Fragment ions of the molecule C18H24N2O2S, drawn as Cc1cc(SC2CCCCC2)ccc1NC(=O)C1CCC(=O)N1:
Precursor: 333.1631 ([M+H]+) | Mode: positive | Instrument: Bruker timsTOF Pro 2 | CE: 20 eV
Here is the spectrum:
{"peaks": [
  {"mz": 333.165, "intensity": 10},
  {"mz": 251.086, "intensity": 100},
  {"mz": 222.132, "intensity": 23},
  {"mz": 140.054, "intensity": 28},
  {"mz": 84.045, "intensity": 28},
  {"mz": 83.086, "intensity": 5}
]}
